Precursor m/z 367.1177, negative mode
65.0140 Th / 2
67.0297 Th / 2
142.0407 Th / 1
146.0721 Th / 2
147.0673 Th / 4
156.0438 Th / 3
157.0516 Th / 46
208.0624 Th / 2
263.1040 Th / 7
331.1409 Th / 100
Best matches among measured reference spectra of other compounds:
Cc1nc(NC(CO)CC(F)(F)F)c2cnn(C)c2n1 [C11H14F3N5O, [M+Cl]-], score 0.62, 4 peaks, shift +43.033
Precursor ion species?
[M+Cl]-
Anyone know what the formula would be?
C17H16N8
Top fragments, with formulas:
331.1409 C17H15N8-, 157.0516 C8H5N4-, 156.0438 C8H4N4-
Predicted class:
Benzimidazoles
Proposed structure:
N(c1ccc2nc[nH]c2c1)c1nccc(Nc2cc(C3CC3)[nH]n2)n1
Which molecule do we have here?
2-N-(1H-benzimidazol-5-yl)-4-N-(3-cyclopropyl-1H-pyrazol-5-yl)pyrimidine-2,4-diamine
Instrument:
Orbitrap ID-X
Collision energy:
NCE 15/20/60 merged
